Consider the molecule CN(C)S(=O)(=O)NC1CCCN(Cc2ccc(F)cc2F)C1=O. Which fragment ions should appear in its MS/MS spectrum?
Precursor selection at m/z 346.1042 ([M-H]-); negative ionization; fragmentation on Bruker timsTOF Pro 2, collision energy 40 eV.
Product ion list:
(123.0234,100)
(108.0126,68)
(318.1098,36)
(111.0570,33)
(113.0207,25)
(346.1044,19)
(64.9705,13)
(189.0833,12)
(78.9728,12)
(63.9626,12)
(93.0149,10)
(117.9974,8)
(127.0356,7)
(79.9813,5)
(298.1012,4)
(150.0362,3)
(83.0257,3)
(191.0992,2)
(237.0854,2)
